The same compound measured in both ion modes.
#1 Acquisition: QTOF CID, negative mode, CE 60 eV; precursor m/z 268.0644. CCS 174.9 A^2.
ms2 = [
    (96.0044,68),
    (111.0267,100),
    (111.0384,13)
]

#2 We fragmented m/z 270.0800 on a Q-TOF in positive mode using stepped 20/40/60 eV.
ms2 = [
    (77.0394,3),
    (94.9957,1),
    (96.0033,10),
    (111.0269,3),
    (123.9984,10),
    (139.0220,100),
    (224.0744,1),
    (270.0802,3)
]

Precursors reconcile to 269.0717 from 268.0644 as [M-H]-; 269.0727 from 270.0800 as [M+H]+.
FORMULA	C12H15NO4S
FRAGMENTS	from the [M-H]- precursor, 111.0267 C6H7S-; 96.0044 C5H4S-
SMILES	CCc1ccc(C(=O)N2CCOC(C(=O)O)C2)s1
NAME	4-(5-ethylthiophene-2-carbonyl)morpholine-2-carboxylic acid
